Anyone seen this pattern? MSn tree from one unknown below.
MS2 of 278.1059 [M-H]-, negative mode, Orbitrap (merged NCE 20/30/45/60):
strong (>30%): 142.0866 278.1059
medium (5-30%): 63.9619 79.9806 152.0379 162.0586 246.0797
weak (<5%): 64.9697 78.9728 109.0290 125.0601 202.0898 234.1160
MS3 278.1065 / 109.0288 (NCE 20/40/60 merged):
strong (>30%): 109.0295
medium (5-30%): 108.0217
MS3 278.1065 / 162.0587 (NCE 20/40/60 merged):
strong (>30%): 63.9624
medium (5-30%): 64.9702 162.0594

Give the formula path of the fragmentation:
C11H20NO5S-, minus C5H15NO3S gives C6H5O2-
C11H20NO5S-, minus C5H8O3 gives C6H12NO2S-
Formula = C11H21NO5S
Smiles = COCC(C)S(=O)(=O)NC1CCC(C(=O)O)CC1
